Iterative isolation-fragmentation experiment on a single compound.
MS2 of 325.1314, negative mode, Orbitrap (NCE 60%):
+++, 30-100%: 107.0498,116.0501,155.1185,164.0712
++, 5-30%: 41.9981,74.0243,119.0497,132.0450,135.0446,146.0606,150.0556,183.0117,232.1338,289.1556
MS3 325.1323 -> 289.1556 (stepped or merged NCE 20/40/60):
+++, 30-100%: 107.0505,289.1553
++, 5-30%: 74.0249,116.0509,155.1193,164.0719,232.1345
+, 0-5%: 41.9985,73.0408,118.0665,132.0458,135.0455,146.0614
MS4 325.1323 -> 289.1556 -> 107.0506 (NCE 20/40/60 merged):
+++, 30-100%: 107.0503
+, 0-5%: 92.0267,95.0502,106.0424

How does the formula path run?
C16H22ClN2O3- -(ClH)-> C16H21N2O3- -(C9H14N2O2)-> C7H7O-
Question: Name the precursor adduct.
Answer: [M+Cl]-
Question: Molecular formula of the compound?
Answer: C16H22N2O3
Question: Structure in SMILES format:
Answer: Cc1ccc(O)c(C(=O)NCC(=O)NC2CCCCC2)c1
